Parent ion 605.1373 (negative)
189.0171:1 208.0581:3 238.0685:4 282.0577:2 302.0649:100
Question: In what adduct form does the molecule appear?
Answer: [2M-H]-
Question: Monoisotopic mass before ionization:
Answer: 303.0718
Question: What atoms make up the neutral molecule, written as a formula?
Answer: C13H12F3NO4
Question: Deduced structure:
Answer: C(=O)(c1ccc(C(F)F)cc1F)N1CCOCC1C(=O)O
Question: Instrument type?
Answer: Bruker timsTOF Pro 2
Question: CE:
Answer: 20 eV
Question: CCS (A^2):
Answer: 220.0
